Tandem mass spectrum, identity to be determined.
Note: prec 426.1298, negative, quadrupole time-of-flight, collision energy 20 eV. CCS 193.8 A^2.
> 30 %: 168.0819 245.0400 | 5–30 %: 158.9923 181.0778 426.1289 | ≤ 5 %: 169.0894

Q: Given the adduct [M-H]-, what is the neutral mass? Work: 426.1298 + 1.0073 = 427.1371 Da.
formula_candidates=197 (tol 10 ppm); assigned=C22H22FN3O3S; error=+1.1 ppm; rdbe=13
Assign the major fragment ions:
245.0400 C9H10FN2O3S-, loss of C13H11N
168.0819 C12H10N-, loss of C10H11FN2O3S
158.9923 C6H4FO2S-, loss of C16H17N3O
Hence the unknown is CN(CC(=O)N1CC=C(c2c[nH]c3ccccc23)CC1)S(=O)(=O)c1ccc(F)cc1, corresponding to C22H22FN3O3S.
